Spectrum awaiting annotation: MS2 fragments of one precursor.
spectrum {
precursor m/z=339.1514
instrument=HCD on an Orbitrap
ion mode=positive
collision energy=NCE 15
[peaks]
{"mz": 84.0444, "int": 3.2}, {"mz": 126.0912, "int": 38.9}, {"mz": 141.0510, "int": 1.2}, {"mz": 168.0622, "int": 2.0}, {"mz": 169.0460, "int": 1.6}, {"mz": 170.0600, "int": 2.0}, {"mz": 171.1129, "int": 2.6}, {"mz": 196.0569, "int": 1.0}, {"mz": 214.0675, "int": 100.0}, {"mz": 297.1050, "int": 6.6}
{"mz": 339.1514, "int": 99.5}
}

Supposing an [M+H]+ ion, M works out to 339.1514 - 1.0073 = 338.1441 Da.
Neutral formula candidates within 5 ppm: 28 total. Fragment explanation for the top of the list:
C17H20F2N2O3 -0.2 ppm, 100%
C11H22N4O8 +1.1 ppm, 99%
C12H26N4O3S2 -1.5 ppm, 99%
Best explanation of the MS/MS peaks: C17H20F2N2O3 (-0.2 ppm, RDBE 8).
Explained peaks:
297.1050 C14H15F2N2O3+, loss of propene (C3H6)
214.0675 C10H10F2NO2+, loss of C7H11NO
126.0912 C7H12NO+, loss of C10H9F2NO2
84.0444 C4H6NO+, loss of C13H15F2NO2
Annotated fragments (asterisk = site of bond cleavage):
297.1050 *N1C(=O)CCC1C(=O)NC1(c2c(F)cccc2F)COC1
214.0675 *C(=O)NC1(c2c(F)cccc2F)COC1
126.0912 *C1CCC(=O)N1C(C)C
The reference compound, CC(C)N1C(=O)CCC1C(=O)NC1(c2c(F)cccc2F)COC1, has the formula C17H20F2N2O3.
WARNING: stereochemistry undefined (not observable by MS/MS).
